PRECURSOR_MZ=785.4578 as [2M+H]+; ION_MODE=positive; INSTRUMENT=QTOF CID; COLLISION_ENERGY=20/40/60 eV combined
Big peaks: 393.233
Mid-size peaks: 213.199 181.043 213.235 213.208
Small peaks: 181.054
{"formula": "C20H32N4O2S", "smiles": "O=C(Nc1nc2c(s1)CCCC2)N1CCC(CCCN2CCOCC2)CC1", "name": "4-[3-(morpholin-4-yl)propyl]-N-(4,5,6,7-tetrahydro-1,3-benzothiazol-2-yl)piperidine-1-carboxamide"}
